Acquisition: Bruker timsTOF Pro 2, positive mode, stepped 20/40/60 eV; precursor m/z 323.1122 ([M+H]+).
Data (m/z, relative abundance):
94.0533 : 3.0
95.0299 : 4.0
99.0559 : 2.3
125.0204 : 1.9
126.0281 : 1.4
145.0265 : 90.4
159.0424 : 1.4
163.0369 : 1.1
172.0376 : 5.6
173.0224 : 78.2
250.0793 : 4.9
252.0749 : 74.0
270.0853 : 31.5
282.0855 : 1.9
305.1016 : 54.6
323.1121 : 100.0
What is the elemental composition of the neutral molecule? C15H13F3N4O
Proposed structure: Cc1cc(NC(=O)c2cccc(C(F)(F)F)c2)nn1CCC#N
